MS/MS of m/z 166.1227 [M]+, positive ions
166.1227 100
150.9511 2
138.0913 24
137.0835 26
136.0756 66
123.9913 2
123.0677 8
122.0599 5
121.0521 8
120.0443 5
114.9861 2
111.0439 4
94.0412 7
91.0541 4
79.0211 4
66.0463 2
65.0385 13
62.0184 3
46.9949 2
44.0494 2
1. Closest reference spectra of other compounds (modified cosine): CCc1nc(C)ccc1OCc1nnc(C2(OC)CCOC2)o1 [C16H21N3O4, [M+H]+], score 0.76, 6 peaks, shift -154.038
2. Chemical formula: C10H16NO+
3. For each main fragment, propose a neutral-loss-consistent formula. 138.0913 C8H12NO+; 137.0835 C8H11NO+; 136.0756 C8H10NO+; 123.0677 C7H9NO+; 65.0385 C5H5+
4. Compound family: Benzenoids > Benzene and substituted derivatives > Aniline and substituted anilines
5. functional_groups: phenol, quaternary ammonium, benzene ring
6. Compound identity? edrophonium
7. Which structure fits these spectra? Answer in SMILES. CC[N+](C)(C)c1cccc(O)c1
8. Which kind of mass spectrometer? Orbitrap ID-X, MSn scans merged into one pseudo-MS2
9. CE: merged NCE 15/20/40/45/60
